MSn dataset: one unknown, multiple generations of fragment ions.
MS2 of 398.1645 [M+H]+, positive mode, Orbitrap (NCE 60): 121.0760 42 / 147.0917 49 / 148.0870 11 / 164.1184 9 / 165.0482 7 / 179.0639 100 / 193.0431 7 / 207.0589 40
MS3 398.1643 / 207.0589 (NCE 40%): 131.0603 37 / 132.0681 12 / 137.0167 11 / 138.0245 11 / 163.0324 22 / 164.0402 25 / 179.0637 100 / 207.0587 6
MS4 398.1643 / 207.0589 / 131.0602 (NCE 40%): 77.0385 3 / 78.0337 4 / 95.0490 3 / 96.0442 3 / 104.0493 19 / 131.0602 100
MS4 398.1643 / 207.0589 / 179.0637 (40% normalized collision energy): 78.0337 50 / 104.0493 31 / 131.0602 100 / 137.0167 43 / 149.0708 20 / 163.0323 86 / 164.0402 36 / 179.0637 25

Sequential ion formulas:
C20H24N5O2S+, minus C10H13N3O gives C10H11N2OS+, minus C2H4OS gives C8H7N2+
C20H24N5O2S+, minus C10H13N3O gives C10H11N2OS+, minus CO gives C9H11N2S+
{"formula": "C20H23N5O2S", "name": "1-{4-OXO-4-[4-(PYRIDIN-2-YL)PIPERAZIN-1-YL]BUTYL}-1H,2H,3H-PYRIDO[2,3-B][1,4]THIAZIN-2-ONE", "smiles": "O=C(CCCN1C(=O)CSc2ncccc21)N1CCN(c2ccccn2)CC1"}
